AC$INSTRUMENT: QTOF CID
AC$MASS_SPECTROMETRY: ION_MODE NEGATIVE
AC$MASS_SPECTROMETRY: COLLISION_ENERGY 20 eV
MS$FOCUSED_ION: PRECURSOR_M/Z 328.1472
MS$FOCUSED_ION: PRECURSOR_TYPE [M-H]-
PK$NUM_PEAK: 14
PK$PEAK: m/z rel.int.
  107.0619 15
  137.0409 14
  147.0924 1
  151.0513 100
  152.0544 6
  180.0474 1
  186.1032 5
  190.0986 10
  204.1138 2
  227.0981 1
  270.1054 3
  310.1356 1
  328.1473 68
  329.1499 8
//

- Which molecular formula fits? C18H20FN3O2
- Which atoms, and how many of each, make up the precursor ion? C18H19FN3O2-
- Peak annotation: 270.1054 C15H13FN3O-; 190.0986 C10H12N3O-; 186.1032 C11H12N3-; 151.0513 C7H7N2O2-; 137.0409 C8H6FO-; 107.0619 C6H7N2-
- 2D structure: CC1CN(C(=O)c2n[nH]c3c2CCC3)CC(c2ccc(F)cc2)O1
